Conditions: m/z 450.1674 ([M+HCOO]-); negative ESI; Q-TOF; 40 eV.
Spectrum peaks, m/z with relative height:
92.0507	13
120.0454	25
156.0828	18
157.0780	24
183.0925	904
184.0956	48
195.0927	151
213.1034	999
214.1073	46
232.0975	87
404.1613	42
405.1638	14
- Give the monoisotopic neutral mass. 405.1689
- Precursor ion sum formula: C24H24N3O6-
- Ion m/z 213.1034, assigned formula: C13H13N2O-
- Which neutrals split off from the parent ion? CH2O2 (formic acid from the adduct) to 404.1613
- Top-ranked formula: C23H23N3O4
- Groups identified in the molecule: amide; benzene ring; pyrazole
- Structure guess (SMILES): C1Oc2ccc(C(C)NC(=O)C3CCOC3c3cnn(-c4ccccc4)c3)cc2O1
- Proposed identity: (2S,3S)-N-[1-(1,3-dioxaindan-5-yl)ethyl]-2-(1-phenyl-1H-pyrazol-4-yl)oxolane-3-carboxamide
